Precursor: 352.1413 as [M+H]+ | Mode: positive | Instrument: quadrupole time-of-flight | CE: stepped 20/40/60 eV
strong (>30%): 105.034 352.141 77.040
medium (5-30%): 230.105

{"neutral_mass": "351.1331", "precursor_ion": "C18H18N5O3+", "fragments": "230.105 C11H12N5O+, 105.034 C7H5O+, 77.040 C6H5+", "diagnostic_ions": "105.034 = benzoyl, 77.040 = phenyl", "formula": "C18H17N5O3", "rdbe": "13", "groups": "amide; benzene ring; pyrrolidine; pyrimidine", "smiles": "O=C(c1ccccc1)N1CCC(Cn2c(-c3ncccn3)noc2=O)C1", "name": "4-[(1-benzoylpyrrolidin-3-yl)methyl]-3-(pyrimidin-2-yl)-4,5-dihydro-1,2,4-oxadiazol-5-one"}
